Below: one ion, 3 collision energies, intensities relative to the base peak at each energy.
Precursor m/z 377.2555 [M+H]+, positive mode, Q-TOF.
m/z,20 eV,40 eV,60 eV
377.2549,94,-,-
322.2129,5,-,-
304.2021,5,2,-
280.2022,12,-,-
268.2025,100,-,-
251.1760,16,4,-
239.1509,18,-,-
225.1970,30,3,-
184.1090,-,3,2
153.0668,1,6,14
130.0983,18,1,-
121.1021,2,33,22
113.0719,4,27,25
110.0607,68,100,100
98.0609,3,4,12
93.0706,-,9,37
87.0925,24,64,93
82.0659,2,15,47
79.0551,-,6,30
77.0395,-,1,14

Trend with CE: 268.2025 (C14H26N3O2+) dominant early, 110.0607 (C6H8NO+) dominant late.
{"fragments": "280.2022 C15H26N3O2+; 268.2025 C14H26N3O2+; 251.1760 C14H23N2O2+; 239.1509 C11H19N4O2+; 225.1970 C13H25N2O+; 153.0668 C7H9N2O2+; 130.0983 C5H12N3O+; 121.1021 C9H13+", "formula": "C20H32N4O3", "smiles": "CCc1ncc(CNC(=O)N2CCN(C(=O)CCC3CCCCC3)CC2)o1"}
